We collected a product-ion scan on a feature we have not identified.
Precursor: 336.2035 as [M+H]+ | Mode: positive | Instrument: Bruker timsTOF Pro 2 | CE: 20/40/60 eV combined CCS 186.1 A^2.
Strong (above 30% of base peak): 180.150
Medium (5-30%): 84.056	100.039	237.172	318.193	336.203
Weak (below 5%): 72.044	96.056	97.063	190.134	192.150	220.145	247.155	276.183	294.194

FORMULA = C16H25N5O3
SMILES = CC(=O)NCC(=O)NCC(=O)Nc1cc(CC2CCCCC2)n[nH]1
